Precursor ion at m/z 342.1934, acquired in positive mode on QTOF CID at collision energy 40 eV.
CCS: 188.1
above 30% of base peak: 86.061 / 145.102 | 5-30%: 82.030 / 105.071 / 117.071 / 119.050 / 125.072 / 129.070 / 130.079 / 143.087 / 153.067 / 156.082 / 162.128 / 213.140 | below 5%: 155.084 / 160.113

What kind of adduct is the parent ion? [M+H]+
Possible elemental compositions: C18H23N5O2 (+2.8 ppm), C10H27N7O4S (+4.7 ppm), C11H28FN7S2 (+8.7 ppm); 32 CHNOPSFCl formulas within 10 ppm
Formula: C18H23N5O2
Annotated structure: c1(C2CCN(C(=O)c3cn(CC(=O)N(C)C)nn3)C2)ccccc1C
Common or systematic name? N,N-dimethyl-2-{4-[3-(2-methylphenyl)pyrrolidine-1-carbonyl]-1H-1,2,3-triazol-1-yl}acetamide
